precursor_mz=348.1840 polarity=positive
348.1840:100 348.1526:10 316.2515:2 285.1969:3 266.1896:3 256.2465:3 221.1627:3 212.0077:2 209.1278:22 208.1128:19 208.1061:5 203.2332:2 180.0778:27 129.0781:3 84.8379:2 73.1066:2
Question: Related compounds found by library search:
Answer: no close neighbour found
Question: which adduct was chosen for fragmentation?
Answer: [M+H]+
Question: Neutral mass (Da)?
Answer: 347.1758
Question: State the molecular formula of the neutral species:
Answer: C17H22FN5O2
Question: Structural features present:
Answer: secondary amine; pyridine; pyrrolidine; pyrimidine; aryl fluoride
Question: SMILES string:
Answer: CC(NC1CCN(c2cc(=O)n(C)c(=O)n2C)C1)c1ccncc1F
Question: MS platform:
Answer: Bruker timsTOF Pro 2
Question: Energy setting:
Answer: 20 eV
Question: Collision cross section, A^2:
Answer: 199.5
